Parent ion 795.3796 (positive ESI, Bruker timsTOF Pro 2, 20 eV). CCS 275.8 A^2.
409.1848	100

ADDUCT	[2M+Na]+
FORMULA	C20H26N4O4
FRAGMENTS	409.1848 C20H26N4NaO4+
